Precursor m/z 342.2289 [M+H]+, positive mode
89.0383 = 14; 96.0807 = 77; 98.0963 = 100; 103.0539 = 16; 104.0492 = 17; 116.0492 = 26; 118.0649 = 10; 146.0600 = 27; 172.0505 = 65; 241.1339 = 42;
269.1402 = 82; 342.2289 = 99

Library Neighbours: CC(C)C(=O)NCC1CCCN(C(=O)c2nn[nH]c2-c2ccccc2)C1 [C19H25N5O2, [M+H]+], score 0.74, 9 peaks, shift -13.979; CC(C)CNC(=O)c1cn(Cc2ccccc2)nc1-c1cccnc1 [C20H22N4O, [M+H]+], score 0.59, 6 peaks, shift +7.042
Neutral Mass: 341.2216
Candidate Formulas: C19H27N5O (+0.2 ppm), C15H32FNO6 (+0.8 ppm), C19H35NS2 (+1.6 ppm), C18H31NO5 (+4.1 ppm), C16H33F2NO2S (+4.7 ppm); 10 CHNOPSFCl formulas within 5 ppm
Formula: C19H27N5O
Fragments: 269.1402 C15H17N4O+; 172.0505 C9H6N3O+; 104.0492 C7H6N+; 98.0963 C6H12N+; 96.0807 C6H10N+
Smiles: [nH]1nc(C(=O)N2CCC(CN(C)C(C)C)CC2)c(-c2ccccc2)n1
Instrument: Orbitrap ID-X
Collision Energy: merged NCE 20/30/60
